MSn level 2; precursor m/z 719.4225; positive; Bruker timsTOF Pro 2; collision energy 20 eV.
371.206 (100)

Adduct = [2M+Na]+
Neutral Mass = 348.2161
Formula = C18H28N4O3
Precursor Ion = C36H56N8NaO6+
Fragments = 371.206 C18H28N4NaO3+
Rdbe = 7
